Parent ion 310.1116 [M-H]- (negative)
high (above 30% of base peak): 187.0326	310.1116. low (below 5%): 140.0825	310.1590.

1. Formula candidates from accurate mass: C13H15F2N5O2 (-1.6 ppm), C16H14FN5O (+2.1 ppm), C14H19FN3O2P (-3.3 ppm); 36 CHNOPSFCl formulas within 10 ppm
2. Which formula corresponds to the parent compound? C13H15F2N5O2
3. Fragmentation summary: 187.0326 C7H5F2N2O2-
4. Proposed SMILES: CC(C)c1nnc(CNC(=O)c2ccnc(OC(F)F)c2)[nH]1
5. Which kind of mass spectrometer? Bruker timsTOF Pro 2
6. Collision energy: 20 eV
7. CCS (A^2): 195.1
